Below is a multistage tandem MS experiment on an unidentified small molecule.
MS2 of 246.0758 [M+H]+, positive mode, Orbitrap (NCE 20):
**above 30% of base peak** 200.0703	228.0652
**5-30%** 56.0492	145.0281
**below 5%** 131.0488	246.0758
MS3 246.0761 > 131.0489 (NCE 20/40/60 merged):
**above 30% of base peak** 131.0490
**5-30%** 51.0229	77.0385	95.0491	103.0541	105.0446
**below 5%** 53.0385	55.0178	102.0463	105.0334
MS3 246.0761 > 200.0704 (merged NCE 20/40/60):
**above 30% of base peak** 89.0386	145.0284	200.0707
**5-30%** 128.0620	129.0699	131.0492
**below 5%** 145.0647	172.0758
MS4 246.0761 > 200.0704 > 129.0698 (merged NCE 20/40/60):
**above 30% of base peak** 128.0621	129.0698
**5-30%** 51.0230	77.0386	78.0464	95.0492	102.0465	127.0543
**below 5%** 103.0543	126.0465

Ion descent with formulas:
C13H12NO4+ -(CH2O2)-> C12H10NO2+
1. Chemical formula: C13H11NO4
2. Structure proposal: O=C(NC1(C(=O)O)CC1)c1cc2ccccc2o1
